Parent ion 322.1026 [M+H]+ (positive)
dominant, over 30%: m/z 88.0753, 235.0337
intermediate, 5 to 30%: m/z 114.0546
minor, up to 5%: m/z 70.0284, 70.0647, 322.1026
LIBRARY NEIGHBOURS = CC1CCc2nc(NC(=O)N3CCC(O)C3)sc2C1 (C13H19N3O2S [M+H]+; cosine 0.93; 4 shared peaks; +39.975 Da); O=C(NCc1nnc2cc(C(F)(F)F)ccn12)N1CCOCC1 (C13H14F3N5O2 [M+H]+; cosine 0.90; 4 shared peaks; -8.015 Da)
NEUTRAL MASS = 321.0947
FORMULA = C15H16FN3O2S
FRAGMENTS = 235.0337 C11H8FN2OS+, 114.0546 C5H8NO2+, 88.0753 C4H10NO+, 70.0284 C3H4NO+
NEUTRAL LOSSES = C4H9NO (morpholine) to 235.0337
RDBE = 9
SMILES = O=C(Nc1ncc(Cc2cccc(F)c2)s1)N1CCOCC1
INSTRUMENT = Orbitrap ID-X
COLLISION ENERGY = NCE 30%
